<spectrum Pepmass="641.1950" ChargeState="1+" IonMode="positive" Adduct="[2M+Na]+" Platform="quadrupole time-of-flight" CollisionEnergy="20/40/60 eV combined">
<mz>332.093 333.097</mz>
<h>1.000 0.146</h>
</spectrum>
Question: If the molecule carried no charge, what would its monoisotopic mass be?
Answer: 309.1035
Question: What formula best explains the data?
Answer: C15H19NO4S
